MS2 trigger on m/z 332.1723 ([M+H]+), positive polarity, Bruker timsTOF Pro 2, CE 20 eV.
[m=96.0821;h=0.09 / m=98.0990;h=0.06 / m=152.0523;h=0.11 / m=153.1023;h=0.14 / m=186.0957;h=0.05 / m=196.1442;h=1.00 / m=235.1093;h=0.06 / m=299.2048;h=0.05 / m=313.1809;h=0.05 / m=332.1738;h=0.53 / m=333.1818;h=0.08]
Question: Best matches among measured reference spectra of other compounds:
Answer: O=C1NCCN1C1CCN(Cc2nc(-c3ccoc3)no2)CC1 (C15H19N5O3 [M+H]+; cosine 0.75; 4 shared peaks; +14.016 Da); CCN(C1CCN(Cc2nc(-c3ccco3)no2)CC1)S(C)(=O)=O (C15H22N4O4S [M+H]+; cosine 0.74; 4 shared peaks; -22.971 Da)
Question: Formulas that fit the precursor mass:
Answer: C16H21N5O3 (+1.8 ppm), C16H29NO2S2 (+3.2 ppm), C11H27FN3O5P (-6.7 ppm), C12H27ClFN3O4 (-7.2 ppm); 36 CHNOPSFCl formulas within 10 ppm
Question: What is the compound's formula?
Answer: C16H21N5O3
Question: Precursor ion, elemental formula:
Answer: C16H22N5O3+
Question: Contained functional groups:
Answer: tertiary amine; urea; piperidine; furan
Question: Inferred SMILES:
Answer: c1(-c2noc(CN3CCC(N4CCN(C)C4=O)CC3)n2)ccoc1
